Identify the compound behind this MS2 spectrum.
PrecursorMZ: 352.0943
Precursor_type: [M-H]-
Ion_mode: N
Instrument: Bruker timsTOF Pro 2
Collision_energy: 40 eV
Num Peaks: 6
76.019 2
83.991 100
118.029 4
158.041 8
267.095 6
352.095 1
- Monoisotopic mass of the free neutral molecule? 353.1010
- Looking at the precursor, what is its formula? C16H16F2N3O2S-
- Assign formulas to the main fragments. 267.095 C13H13F2N2O2-; 118.029 C7H4NO-; 83.991 C3H2NS-
- Write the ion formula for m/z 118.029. C7H4NO-
- Precursor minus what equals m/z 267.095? C3H3NS
- Give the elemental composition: C16H17F2N3O2S
- Ring/double-bond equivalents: 9
- Identify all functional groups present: amide; pyridine; thiazole
- Which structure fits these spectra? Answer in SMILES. O=C(NC1(c2nccs2)CCCC1)c1ccc(OCC(F)F)nc1
- Common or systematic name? 6-(2,2-difluoroethoxy)-N-[1-(1,3-thiazol-2-yl)cyclopentyl]pyridine-3-carboxamide
